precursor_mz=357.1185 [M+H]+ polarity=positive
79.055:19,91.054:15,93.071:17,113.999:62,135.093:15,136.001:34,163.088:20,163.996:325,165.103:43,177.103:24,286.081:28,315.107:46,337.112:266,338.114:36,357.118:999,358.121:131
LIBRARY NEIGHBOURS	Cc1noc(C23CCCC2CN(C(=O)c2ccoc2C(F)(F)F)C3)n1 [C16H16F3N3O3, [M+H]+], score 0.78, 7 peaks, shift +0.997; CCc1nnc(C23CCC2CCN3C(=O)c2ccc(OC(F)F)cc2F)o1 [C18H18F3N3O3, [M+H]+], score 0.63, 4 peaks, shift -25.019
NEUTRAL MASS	356.1096
FORMULA	C15H15F3N4O3
NEUTRAL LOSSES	FH (hydrogen fluoride) to 337.112
GROUPS	amide, pyrrolidine, trifluoromethyl
SMILES	Cc1nnc(C23CCCC2CN(C(=O)c2ncoc2C(F)(F)F)C3)o1
INSTRUMENT	Bruker timsTOF Pro 2
COLLISION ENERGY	stepped 20/40/60 eV
CCS	172.4
